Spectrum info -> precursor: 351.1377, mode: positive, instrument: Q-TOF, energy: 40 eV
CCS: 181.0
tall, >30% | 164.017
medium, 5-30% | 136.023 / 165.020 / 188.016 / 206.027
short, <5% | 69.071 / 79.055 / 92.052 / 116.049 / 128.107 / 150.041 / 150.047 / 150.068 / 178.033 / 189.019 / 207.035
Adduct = [M+H]+
Formula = C17H22N2O4S
Smiles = CN(CC1(O)CCOCC1)C(=O)CC1Sc2ccccc2NC1=O
